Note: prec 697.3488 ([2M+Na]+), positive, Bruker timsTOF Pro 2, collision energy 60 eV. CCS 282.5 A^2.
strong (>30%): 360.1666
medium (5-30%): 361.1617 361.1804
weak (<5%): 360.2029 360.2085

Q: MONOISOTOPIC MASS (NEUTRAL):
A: 337.1790
Q: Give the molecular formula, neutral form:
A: C20H23N3O2
